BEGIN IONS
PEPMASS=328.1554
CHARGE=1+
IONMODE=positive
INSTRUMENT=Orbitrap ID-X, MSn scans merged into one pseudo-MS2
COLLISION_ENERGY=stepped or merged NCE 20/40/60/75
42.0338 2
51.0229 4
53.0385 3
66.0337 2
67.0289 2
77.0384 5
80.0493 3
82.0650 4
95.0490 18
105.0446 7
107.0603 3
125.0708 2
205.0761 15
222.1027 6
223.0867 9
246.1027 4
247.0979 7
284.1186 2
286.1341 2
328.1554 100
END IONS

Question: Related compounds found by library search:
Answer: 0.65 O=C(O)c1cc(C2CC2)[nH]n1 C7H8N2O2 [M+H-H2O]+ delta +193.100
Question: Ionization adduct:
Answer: [M+H]+
Question: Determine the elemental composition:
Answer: C20H17N5
Question: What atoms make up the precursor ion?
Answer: C20H18N5+
Question: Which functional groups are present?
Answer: benzene ring, pyrimidine
Question: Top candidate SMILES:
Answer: Cc1cc(C)nc(Nc2nc(-c3ccccc3)c3ccccc3n2)n1
